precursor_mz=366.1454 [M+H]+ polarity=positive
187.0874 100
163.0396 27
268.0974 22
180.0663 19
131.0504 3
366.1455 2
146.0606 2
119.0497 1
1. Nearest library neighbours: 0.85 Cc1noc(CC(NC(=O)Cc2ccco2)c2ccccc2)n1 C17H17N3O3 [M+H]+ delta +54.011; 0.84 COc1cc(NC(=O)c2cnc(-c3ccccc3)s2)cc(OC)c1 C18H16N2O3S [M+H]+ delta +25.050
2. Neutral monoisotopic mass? 365.1376
3. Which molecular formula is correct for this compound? C20H19N3O4
4. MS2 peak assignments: 268.0974 C16H14NO3+; 187.0874 C11H11N2O+; 163.0396 C9H7O3+
5. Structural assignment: c1ccc(C(Cc2nc(C)no2)NC(=O)c2cccc(C(=O)OC)c2)cc1
6. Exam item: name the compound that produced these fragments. methyl 3-{[2-(3-methyl-1,2,4-oxadiazol-5-yl)-1-phenylethyl]carbamoyl}benzoate
7. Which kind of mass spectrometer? Bruker timsTOF Pro 2
8. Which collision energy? 20 eV
9. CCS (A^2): 190.8
